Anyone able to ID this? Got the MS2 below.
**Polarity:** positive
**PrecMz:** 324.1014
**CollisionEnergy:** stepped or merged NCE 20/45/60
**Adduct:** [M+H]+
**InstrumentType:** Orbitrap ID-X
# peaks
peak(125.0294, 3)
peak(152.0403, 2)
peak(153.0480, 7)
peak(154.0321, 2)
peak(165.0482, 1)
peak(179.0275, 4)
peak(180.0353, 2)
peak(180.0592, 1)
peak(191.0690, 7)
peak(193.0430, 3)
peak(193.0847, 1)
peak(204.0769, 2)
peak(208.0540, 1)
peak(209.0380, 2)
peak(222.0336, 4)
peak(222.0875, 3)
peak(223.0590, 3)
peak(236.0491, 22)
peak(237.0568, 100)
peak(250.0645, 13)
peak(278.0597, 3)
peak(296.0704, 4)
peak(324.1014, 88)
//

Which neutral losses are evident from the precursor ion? C2H4 (ethylene) to 296.0704. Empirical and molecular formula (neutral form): C14H17N3O4S. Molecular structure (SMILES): CCOC(=O)CSc1c(C)cnc2c1c(=O)n(C)c(=O)n2C.
